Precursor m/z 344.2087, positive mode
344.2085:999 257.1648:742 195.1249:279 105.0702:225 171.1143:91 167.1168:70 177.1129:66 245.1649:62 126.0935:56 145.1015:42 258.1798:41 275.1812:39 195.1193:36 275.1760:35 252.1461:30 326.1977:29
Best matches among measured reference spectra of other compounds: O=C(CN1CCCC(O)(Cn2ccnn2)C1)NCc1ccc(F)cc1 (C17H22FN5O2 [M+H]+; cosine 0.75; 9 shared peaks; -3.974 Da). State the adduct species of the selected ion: [M+H]+. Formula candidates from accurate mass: C13H28F3N5S (-1.0 ppm), C12H31Cl2N7 (-1.1 ppm), C15H26FN5O3 (-1.6 ppm), C18H25N5O2 (+1.7 ppm), C12H30ClN5O4 (+8.1 ppm); 29 CHNOPSFCl formulas within 10 ppm. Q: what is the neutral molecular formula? C18H25N5O2. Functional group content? amide; alcohol; tertiary amine; benzene ring; piperidine. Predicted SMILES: Cc1ccc(CNC(=O)CN2CCCC(O)(Cn3ccnn3)C2)cc1. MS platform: Bruker timsTOF Pro 2. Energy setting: 20 eV. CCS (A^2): 187.6.
